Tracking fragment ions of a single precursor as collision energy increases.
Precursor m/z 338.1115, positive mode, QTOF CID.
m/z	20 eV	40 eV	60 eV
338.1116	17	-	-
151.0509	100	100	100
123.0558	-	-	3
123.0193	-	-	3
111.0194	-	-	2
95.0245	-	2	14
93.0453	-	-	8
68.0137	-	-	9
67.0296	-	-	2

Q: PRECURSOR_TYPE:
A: [M+H]+
Q: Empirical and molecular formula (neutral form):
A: C16H14F3N3O2
Q: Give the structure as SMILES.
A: O=C(c1cc2n(n1)CCCO2)N1CCc2c1cccc2C(F)(F)F
Q: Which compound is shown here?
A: 1-{5H,6H,7H-pyrazolo[3,2-b][1,3]oxazine-2-carbonyl}-4-(trifluoromethyl)-2,3-dihydro-1H-indole
